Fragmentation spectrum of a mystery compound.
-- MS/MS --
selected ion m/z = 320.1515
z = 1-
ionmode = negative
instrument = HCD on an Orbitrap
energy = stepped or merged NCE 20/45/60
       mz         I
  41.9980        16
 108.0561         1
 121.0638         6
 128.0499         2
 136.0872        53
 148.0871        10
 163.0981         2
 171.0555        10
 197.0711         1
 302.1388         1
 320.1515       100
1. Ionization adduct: [M-H]-
2. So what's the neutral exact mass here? 321.1590
3. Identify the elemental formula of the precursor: C18H18N5O-
4. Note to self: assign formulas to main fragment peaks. 171.0555 C10H7N2O-, 148.0871 C8H10N3-, 136.0872 C7H10N3-, 121.0638 C6H7N3-, 41.9980 CNO-
5. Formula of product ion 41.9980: CNO-
6. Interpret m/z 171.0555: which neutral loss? C8H11N3
7. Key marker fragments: 41.9980 = cyanate
8. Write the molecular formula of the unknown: C18H19N5O
9. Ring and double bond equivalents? 12
10. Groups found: amide, benzene ring, pyridine, piperidine
11. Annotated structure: O=C(c1ccc2ncccc2c1)N1CCC(c2n[nH]c(C)n2)CC1
12. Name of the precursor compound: 6-[4-(5-METHYL-4H-1,2,4-TRIAZOL-3-YL)PIPERIDINE-1-CARBONYL]QUINOLINE
